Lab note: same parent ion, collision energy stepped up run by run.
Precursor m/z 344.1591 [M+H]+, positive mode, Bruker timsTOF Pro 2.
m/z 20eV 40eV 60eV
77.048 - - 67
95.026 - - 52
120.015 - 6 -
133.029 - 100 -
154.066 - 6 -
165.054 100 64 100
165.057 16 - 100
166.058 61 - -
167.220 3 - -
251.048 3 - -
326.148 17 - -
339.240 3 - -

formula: C18H21N3O4
smiles: COc1ccc(CNC(=O)c2ccn(C3CCCC3)n2)cc1C(=O)O
